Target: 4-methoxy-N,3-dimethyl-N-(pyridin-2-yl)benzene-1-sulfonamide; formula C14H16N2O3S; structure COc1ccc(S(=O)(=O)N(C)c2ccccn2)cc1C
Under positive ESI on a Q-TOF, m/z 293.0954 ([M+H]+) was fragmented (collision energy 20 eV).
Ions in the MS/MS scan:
strong (>30%): 185.0278 [C8H9O3S+] 293.0958 [C14H17N2O3S+]
medium (5-30%): 107.0615 [C6H7N2+] 108.0690 [C6H8N2+] 121.0656 [C8H9O+] 137.0606 149.0715
weak (<5%): 91.0553 [C7H7+]
Collision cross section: 164.7
